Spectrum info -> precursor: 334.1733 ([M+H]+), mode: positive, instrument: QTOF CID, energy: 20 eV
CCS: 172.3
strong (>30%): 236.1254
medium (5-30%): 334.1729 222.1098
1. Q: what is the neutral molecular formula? C18H21F2N3O
2. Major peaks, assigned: 236.1254 C14H16F2N+, 222.1098 C13H14F2N+
3. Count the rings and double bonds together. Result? 9
4. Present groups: tertiary amine, benzene ring, pyrrolidine, aryl fluoride
5. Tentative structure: CCc1nnc(C23CCC2CCN3Cc2c(F)ccc(C)c2F)o1
